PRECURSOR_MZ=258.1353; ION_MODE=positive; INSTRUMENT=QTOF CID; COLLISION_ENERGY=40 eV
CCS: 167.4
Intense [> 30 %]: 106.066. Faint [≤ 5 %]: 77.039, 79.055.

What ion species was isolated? [M+H]+
Neutral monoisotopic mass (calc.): 257.1277
Candidate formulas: C13H15N5O (+1.4 ppm), C10H16FN5O2 (-3.0 ppm), C10H21F2NO2S (+7.5 ppm), C7H17F2N5O3 (-7.5 ppm); 12 CHNOPSFCl formulas within 10 ppm
Empirical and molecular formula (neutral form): C13H15N5O
Ion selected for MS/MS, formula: C13H16N5O+
Main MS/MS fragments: 106.066 C7H8N+
Single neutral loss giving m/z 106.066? C6H8N4O
RDB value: 9
Predicted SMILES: O=C(Nc1ccc(Cc2nnn[nH]2)cc1)C1CCC1
